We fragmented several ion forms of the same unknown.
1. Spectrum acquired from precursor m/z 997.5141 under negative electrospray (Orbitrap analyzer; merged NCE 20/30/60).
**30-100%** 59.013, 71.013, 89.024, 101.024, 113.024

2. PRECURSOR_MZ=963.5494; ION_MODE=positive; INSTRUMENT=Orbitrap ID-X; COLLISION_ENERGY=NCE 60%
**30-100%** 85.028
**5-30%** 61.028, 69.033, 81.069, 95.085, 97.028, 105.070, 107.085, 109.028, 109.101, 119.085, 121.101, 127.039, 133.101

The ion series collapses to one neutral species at 962.5447 from 997.5141 as [M+Cl]-; 962.5421 from 963.5494 as [M+H]+.
Formula	C48H82O19
Fragments	from the [M+H]+ precursor, 127.039 C6H7O3+, 119.085 C9H11+, 97.028 C5H5O2+, 85.028 C4H5O2+, 69.033 C4H5O+
Smiles	CC(CCC(OC1OC(COC2OC(CO)C(O)C(O)C2O)C(O)C(O)C1OC1OC(CO)C(O)C(O)C1O)C(C)(C)O)C1CCC2(C)C3CC=C4C(CCC(O)C4(C)C)C3(C)C(O)CC12C
Name	Mogroside III A1
